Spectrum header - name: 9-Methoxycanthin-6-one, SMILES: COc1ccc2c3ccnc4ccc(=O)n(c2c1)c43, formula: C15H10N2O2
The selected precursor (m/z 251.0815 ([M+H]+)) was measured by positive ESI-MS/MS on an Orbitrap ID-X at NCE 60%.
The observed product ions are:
less abundant:
180.0683	251.0816
abundant:
208.0633	236.0582
